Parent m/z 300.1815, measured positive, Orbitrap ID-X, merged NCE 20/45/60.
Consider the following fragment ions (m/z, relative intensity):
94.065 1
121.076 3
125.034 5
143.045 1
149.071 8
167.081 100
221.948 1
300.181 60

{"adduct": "[M+H]+", "precursor_ion": "C16H22N5O+", "formula": "C16H21N5O", "rdbe": "9", "groups": "amide, piperidine, imidazole, pyrazole", "smiles": "O=C(c1cn2c(n1)CCCC2)N1CCC(c2ccn[nH]2)CC1"}
